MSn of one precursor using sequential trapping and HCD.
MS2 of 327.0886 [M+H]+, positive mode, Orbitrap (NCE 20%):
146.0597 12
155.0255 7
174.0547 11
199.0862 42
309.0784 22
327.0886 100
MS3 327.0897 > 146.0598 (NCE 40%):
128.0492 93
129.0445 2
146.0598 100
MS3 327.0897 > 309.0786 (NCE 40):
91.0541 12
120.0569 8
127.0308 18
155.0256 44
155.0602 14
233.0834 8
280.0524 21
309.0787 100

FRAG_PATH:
C18H16ClN2O2+ -(C9H8ClNO)-> C9H8NO+
C18H16ClN2O2+ -(H2O)-> C18H14ClN2O+
Q: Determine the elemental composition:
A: C18H15ClN2O2
Q: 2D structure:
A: O=C(NCCOc1ccc(Cl)cc1)c1ccc2ccccc2n1
